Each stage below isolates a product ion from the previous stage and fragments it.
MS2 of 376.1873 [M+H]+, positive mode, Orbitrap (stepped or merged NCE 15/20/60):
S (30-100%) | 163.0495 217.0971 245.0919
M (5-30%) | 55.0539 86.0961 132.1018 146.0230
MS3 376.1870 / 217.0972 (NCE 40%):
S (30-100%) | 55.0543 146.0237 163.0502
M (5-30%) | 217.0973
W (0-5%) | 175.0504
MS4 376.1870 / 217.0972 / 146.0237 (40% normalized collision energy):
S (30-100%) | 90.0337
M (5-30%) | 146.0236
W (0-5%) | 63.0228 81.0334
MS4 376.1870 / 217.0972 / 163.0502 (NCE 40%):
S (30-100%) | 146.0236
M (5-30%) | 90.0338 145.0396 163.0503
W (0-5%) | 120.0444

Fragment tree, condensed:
C19H26N3O5+, minus C7H13NO3 gives C12H13N2O2+, minus C4H9N gives C8H4NO2+
C19H26N3O5+, minus C7H13NO3 gives C12H13N2O2+, minus C4H6 gives C8H7N2O2+
Empirical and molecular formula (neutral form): C19H25N3O5
Compound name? EiM07-17671
Can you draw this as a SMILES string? CCC(C)C(NC(=O)C(C(C)C)n1c(=O)[nH]c2ccccc2c1=O)C(=O)O
